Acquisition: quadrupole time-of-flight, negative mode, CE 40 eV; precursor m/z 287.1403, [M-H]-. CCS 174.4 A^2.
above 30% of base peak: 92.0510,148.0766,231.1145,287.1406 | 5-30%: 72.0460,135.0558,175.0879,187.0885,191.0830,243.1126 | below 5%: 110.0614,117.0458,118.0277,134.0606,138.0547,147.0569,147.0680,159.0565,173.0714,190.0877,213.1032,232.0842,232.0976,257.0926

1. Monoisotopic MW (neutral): 288.1474
2. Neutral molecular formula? C16H20N2O3
3. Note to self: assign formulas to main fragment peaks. 231.1145 C13H15N2O2-; 191.0830 C10H11N2O2-; 148.0766 C9H10NO-; 135.0558 C7H7N2O-; 92.0510 C6H6N-
4. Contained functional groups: amide; benzene ring
5. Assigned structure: CCC(=O)Nc1cccc(C(=O)NC2CC3CCC2O3)c1
